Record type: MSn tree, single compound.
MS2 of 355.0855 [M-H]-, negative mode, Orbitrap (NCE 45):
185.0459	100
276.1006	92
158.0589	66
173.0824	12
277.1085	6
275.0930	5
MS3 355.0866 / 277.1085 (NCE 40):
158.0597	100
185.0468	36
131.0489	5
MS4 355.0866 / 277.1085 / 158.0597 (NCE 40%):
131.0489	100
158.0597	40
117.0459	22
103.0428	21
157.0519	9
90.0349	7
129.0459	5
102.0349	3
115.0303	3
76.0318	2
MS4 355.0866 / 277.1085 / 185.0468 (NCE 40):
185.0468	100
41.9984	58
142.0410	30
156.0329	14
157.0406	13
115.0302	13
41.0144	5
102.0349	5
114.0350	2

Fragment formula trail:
C17H15N4O3S-, minus CH2O2S gives C16H13N4O-, minus C8H7O gives C8H6N4-
C17H15N4O3S-, minus CH2O2S gives C16H13N4O-, minus C7H8 gives C9H5N4O-
Formula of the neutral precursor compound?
C17H16N4O3S
Report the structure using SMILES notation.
CS(=O)(=O)Cc1ccc(C(=O)Nc2cccc(-c3ncn[nH]3)c2)cc1
